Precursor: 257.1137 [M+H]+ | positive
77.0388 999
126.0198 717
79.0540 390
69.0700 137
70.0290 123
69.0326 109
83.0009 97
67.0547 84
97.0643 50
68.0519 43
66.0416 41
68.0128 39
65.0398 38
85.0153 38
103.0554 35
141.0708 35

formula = C11H16N2O5
fragments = 126.0198 C5H4NO3+; 79.0540 C6H7+; 77.0388 C6H5+
groups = amide; alcohol; methoxy
smiles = c1(C(=O)NC2(CCO)CCOC2)cc(OC)no1
instrument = Bruker timsTOF Pro 2
collision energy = 60 eV
ccs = 153.7
